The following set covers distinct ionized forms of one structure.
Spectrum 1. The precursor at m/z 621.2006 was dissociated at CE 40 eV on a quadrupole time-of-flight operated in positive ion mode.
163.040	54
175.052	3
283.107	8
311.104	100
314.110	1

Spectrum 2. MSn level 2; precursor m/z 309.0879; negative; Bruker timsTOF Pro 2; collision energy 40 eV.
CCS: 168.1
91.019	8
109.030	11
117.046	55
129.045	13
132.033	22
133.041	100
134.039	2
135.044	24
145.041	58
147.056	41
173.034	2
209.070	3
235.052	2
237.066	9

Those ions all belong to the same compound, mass 310.0967 from 621.2006 as [2M+H]+; 310.0952 from 309.0879 as [M-H]-.
Q: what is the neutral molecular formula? C17H14N2O4
Assigned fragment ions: from the [2M+H]+ precursor, 311.104 C17H15N2O4+; 283.107 C16H15N2O3+; 175.052 C9H7N2O2+; 163.040 C9H7O3+
Translate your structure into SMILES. O=C1CN(C(=O)c2cccc3c2OCCO3)c2ccccc2N1
